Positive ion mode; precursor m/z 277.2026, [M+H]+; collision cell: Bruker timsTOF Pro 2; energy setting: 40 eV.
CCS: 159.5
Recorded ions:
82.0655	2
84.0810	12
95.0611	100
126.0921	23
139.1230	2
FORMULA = C15H24N4O
SMILES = C1CC(CN(C(C)=O)C2CC2)N(Cc2ccnn2C)C1
NAME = N-cyclopropyl-N-({1-[(1-methyl-1H-pyrazol-5-yl)methyl]pyrrolidin-2-yl}methyl)acetamide
